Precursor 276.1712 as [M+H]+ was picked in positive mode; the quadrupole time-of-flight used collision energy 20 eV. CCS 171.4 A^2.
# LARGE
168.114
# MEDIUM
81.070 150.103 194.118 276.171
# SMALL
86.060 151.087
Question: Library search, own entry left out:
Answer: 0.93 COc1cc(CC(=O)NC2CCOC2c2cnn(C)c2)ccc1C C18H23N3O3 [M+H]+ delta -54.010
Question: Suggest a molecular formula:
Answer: C15H21N3O2
Question: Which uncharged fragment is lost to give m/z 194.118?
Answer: C4H6N2
Question: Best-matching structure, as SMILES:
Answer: Cn1cc(C2OCCC2NC(=O)C2CC=CCC2)cn1
